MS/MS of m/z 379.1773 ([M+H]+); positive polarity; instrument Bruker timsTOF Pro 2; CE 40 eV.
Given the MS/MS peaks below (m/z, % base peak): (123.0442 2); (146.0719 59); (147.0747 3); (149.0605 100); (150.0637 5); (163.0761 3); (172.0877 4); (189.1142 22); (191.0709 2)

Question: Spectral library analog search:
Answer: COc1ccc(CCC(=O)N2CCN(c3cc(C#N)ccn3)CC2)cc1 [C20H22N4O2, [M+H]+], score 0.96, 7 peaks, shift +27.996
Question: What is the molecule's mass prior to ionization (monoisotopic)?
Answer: 378.1692
Question: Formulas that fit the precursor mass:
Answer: C21H22N4O3 (+2.2 ppm), C11H20F6N8 (-3.9 ppm), C13H23FN6O6 (+9.8 ppm); 88 CHNOPSFCl formulas within 10 ppm
Question: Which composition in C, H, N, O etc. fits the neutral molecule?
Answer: C21H22N4O3
Question: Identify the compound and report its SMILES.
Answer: N#Cc1ccnc(N2CCN(C(=O)CCc3ccc4c(c3)OCCO4)CC2)c1
Question: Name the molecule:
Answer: 2-{4-[3-(2,3-dihydro-1,4-benzodioxin-6-yl)propanoyl]piperazin-1-yl}pyridine-4-carbonitrile
